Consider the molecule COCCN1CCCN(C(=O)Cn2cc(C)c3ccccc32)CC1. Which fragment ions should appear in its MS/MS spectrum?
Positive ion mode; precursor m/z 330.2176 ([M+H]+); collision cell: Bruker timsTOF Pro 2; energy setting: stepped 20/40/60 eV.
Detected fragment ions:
<5% at m/z 298.192 [C18H24N3O+] 255.150 [C16H19N2O+] 229.133 [C14H17N2O+] 170.097 159.150 [C8H19N2O+] 128.052 [C9H6N+] 127.055 [C10H7+] 117.071 115.055 [C9H7+] 91.055.
5-30% at m/z 146.097 [C10H12N+] 143.074 [C10H9N+].
>30% at m/z 330.218 [C19H28N3O2+] 144.082 [C10H10N+].
CCS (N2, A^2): 172.2
